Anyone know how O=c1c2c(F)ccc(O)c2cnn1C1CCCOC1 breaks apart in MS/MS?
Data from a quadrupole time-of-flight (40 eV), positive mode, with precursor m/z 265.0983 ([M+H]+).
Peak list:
high [30-100%] | 181.041
mid [5-30%] | 152.027,164.015,166.030,193.041
low [0-5%] | 85.065,124.033,163.031
